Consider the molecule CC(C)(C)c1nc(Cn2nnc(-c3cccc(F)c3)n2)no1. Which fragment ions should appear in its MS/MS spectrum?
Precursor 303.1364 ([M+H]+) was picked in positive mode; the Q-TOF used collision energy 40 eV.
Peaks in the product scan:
83.0248: 15 | 95.0297: 15 | 109.0889: 4 | 122.0407: 100 | 139.0872: 56 | 149.0515: 9 | 157.0992: 2 | 260.1192: 2 | 303.1353: 3
